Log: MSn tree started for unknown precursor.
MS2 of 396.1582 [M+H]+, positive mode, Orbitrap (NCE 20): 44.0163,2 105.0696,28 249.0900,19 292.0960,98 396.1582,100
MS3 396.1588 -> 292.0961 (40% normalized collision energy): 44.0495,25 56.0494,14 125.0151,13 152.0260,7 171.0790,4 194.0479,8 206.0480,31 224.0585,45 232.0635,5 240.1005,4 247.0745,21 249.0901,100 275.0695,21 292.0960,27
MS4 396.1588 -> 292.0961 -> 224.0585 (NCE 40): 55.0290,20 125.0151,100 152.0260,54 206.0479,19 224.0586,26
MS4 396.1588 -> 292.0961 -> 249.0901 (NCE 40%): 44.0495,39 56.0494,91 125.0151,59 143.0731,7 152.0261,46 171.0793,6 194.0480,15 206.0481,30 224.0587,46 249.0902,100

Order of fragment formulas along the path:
C21H23ClN5O+ -(C8H8)-> C13H15ClN5O+ -(CHNO)-> C12H14ClN4+
- Molecular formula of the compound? C21H22ClN5O
- Annotated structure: CC(NC(=O)N1CCn2c(Cc3ccccc3Cl)nnc2C1)c1ccccc1
